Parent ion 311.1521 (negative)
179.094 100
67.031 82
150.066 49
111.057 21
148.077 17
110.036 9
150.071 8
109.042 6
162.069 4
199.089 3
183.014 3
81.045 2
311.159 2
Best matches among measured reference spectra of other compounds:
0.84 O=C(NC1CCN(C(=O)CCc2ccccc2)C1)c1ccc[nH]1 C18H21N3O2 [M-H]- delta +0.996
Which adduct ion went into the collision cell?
[M-H]-
What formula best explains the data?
C17H20N4O2
Anyone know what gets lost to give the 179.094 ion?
C9H8O
Sum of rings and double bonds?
10
Structure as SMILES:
O=C(NC1CCN(C(=O)CCc2ccccc2)C1)c1cc[nH]n1
Instrument:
Bruker timsTOF Pro 2
CE:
40 eV
CCS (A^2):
176.6
